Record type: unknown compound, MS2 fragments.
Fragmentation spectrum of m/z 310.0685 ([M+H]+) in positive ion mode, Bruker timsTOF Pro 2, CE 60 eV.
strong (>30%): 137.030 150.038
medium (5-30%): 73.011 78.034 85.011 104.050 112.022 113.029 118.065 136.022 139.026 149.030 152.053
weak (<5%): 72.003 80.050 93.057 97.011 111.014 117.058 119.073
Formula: C13H15N3O2S2
Groups: sulfonamide; pyridine; thiazole
Smiles: Cc1cnc(C(NS(=O)(=O)c2cccnc2)C2CC2)s1
